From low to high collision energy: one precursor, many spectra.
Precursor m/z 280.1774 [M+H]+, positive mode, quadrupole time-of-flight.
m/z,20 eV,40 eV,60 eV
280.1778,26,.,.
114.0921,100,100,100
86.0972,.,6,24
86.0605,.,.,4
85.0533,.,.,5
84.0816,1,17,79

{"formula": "C13H21N5O2", "smiles": "CCN1CCOCC1C(=O)NCCNc1cnccn1"}
